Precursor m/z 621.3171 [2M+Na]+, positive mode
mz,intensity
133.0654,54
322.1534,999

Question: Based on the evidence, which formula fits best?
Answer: C17H21N3O2
Question: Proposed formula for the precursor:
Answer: C34H42N6NaO4+
Question: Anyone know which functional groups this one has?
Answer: amide, benzene ring
Question: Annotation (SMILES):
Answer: Cc1ccc(C)c(C(=O)NC(C)(c2noc(C)n2)C2CC2)c1
Question: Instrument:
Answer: Bruker timsTOF Pro 2
Question: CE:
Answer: stepped 20/40/60 eV
Question: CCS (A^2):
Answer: 251.5
